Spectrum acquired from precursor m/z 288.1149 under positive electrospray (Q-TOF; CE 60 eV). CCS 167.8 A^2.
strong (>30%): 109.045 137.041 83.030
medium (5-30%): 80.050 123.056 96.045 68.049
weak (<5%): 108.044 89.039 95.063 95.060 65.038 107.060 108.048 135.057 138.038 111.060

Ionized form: [M+H]+. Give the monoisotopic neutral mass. 287.1070. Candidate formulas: C16H18NO2P (+0.4 ppm), C15H14FN3O2 (+2.2 ppm), C7H19ClFN7S (-6.6 ppm); 30 CHNOPSFCl formulas within 10 ppm. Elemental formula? C15H14FN3O2. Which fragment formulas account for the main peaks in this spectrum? 137.041 C8H6FO+; 109.045 C7H6F+; 108.044 C6H6NO+; 89.039 C7H5+; 68.049 C4H6N+. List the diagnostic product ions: 109.045 = fluorobenzyl. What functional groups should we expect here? amide, benzene ring, pyrimidine, aryl fluoride. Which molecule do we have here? 6-(2-fluoro-5-methylbenzoyl)-3H,4H,5H,6H,7H,8H-pyrido[4,3-d]pyrimidin-4-one. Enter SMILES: Cc1ccc(F)c(C(=O)N2CCc3nc[nH]c(=O)c3C2)c1.
